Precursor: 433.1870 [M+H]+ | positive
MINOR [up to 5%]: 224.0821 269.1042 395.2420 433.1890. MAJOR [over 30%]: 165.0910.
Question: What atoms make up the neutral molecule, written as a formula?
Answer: C24H24N4O4
Question: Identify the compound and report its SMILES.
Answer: COc1ccc(C(C)NC(=O)Cn2c(=O)n(-c3ccccc3)c3ncccc32)cc1OC
Question: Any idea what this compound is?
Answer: N-[1-(3,4-DIMETHOXYPHENYL)ETHYL]-2-{2-OXO-3-PHENYL-1H,2H,3H-IMIDAZO[4,5-B]PYRIDIN-1-YL}ACETAMIDE
Question: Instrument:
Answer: Orbitrap ID-X
Question: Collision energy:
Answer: NCE 30
